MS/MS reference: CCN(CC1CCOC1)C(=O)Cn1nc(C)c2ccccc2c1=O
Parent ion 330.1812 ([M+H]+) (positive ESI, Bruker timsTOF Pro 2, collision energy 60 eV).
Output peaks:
strong (>30%): 145.053 146.060 155.061 [C10H7N2+] 173.072 [C10H9N2O+]
medium (5-30%): 103.054 116.050 130.029 [C8H4NO+] 144.045 [C9H6NO+]
Collision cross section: 253.0
